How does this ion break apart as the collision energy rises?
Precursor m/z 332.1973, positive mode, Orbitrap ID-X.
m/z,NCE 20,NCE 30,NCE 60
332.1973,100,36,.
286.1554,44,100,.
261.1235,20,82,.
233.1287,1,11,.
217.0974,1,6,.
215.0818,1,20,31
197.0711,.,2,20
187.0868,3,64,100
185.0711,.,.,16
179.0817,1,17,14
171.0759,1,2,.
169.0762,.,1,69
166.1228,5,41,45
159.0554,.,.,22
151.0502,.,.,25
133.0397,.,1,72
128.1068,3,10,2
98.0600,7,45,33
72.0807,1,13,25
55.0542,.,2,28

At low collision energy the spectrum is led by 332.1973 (C18H26N3O3+); at high energy, 187.0868 (C11H11N2O+) takes over.
{"adduct": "[M+H]+", "formula": "C18H25N3O3", "smiles": "C1(C(=O)N2CCCC2)CCN(c2ncccc2C(=O)OCC)CC1", "name": "ethyl 2-[4-(pyrrolidine-1-carbonyl)piperidin-1-yl]pyridine-3-carboxylate"}
